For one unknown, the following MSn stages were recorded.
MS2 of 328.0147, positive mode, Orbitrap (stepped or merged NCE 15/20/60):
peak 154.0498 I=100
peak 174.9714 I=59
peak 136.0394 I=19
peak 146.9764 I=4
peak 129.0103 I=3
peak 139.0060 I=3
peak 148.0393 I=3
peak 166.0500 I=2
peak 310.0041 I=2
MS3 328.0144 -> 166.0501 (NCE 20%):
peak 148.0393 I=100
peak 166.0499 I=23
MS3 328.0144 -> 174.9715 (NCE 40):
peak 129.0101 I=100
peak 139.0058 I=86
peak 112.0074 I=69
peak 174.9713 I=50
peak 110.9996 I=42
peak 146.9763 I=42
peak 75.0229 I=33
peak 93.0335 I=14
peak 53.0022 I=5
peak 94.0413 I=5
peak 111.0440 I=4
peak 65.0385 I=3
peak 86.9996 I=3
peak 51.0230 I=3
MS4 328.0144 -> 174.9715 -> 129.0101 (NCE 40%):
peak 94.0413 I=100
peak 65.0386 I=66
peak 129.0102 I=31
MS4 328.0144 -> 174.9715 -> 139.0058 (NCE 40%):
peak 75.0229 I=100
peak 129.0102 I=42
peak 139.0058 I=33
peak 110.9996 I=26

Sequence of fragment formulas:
C14H12Cl2NO4+ -(C6H4Cl2O)-> C8H8NO3+
C14H12Cl2NO4+ -(C7H7NO3)-> C7H5Cl2O+
adduct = [M+H]+
formula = C14H11Cl2NO4
smiles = c1c(Cl)cc(CNc2ccc(C(=O)O)c(O)c2)c(O)c1Cl
